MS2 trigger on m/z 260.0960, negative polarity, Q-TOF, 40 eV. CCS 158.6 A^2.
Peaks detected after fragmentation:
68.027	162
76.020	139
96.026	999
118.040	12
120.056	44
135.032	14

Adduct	[M-H]-
Formula	C12H12FN5O
Smiles	n1cnc2n1CCCC2NC(=O)c1cncc(F)c1
